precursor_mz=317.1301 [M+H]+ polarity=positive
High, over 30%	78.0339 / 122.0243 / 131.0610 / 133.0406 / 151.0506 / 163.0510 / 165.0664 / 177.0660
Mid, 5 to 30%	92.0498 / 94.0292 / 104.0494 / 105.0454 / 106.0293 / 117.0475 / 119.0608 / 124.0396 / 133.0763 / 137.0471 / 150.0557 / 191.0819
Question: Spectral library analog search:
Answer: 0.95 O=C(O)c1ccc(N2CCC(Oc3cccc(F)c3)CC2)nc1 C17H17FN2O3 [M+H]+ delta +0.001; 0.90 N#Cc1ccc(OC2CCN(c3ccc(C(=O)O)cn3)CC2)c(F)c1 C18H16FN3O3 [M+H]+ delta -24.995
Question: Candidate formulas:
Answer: C17H17FN2O3 (+1.6 ppm), C14H21FN2O3S (-9.1 ppm), C12H15F3N6O (-9.9 ppm); 52 CHNOPSFCl formulas within 10 ppm
Question: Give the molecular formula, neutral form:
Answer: C17H17FN2O3
Question: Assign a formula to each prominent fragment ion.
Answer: 177.0660 C9H9N2O2+; 165.0664 C8H9N2O2+; 151.0506 C7H7N2O2+; 124.0396 C6H6NO2+; 78.0339 C5H4N+
Question: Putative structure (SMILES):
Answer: O=C(O)c1ccc(N2CCC(Oc3ccc(F)cc3)CC2)nc1
Question: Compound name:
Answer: 6-[4-(4-fluorophenoxy)piperidin-1-yl]pyridine-3-carboxylic acid
Question: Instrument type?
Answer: Bruker timsTOF Pro 2
Question: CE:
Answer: 60 eV
Question: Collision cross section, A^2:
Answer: 178.4
